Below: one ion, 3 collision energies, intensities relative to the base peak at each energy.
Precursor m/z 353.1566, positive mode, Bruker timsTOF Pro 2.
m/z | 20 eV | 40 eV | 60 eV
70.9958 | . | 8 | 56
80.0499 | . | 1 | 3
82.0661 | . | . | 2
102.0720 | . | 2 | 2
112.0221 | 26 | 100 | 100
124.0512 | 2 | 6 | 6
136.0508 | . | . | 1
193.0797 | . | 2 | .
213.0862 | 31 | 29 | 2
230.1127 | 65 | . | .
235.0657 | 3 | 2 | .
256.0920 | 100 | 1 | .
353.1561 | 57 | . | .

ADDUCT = [M+H]+
FRAGMENTS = 256.0920 C11H15FN3OS+, 230.1127 C10H17FN3S+, 213.0862 C10H14FN2S+
FORMULA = C15H21FN6OS
SMILES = Cc1nc(CN2CC(F)CC2CNC(=O)Nc2cnn(C)c2)cs1
